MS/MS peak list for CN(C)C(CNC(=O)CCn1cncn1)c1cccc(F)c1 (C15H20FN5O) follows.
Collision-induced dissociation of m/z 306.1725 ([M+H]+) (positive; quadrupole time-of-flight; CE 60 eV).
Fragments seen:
<5%: m/z 69.0685	70.0405 [C2H4N3+]	70.0658 [C4H8N+]	81.0694	91.0559	117.0576	129.0431	136.0558 [C8H7FN+]	146.0408 [C9H5FN+]
5-30%: m/z 96.0435 [C5H6NO+]	101.0393	109.0461 [C7H6F+]	118.0659	121.0446 [C8H6F+]
>30%: m/z 98.0968	138.0723 [C8H9FN+]
